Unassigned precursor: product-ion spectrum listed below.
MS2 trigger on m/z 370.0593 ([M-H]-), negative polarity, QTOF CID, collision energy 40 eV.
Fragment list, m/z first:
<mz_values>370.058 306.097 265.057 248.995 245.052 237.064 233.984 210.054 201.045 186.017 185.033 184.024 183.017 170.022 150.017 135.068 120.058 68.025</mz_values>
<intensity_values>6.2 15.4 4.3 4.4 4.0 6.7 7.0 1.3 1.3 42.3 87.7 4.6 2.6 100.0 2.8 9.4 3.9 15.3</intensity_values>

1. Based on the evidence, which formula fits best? C14H12F3N5O2S
2. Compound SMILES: N#Cc1ccc(S(=O)(=O)NC2CCCn3ncnc32)cc1C(F)(F)F
